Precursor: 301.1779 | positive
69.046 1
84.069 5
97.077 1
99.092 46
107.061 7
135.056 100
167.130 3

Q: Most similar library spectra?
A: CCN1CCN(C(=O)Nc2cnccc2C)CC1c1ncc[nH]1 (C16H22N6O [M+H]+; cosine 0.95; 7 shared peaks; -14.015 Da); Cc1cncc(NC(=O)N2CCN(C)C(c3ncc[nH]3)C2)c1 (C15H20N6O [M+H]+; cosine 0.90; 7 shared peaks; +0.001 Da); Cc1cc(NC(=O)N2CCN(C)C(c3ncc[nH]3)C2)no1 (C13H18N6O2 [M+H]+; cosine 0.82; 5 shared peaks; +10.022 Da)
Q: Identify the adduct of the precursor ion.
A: [M+H]+
Q: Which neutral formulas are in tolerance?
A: C15H20N6O (+2.5 ppm), C10H20F4N6 (+6.9 ppm), C14H24N2O5 (+7.0 ppm), C11H26ClFN4O2 (-7.4 ppm); 22 CHNOPSFCl formulas within 10 ppm
Q: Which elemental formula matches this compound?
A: C15H20N6O
Q: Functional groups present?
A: tertiary amine, urea, pyridine, piperazine, imidazole
Q: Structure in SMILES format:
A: Cc1ccncc1NC(=O)N1CCN(C)C(c2ncc[nH]2)C1
Q: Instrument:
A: Bruker timsTOF Pro 2
Q: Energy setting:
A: 40 eV
Q: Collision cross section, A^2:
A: 168.7
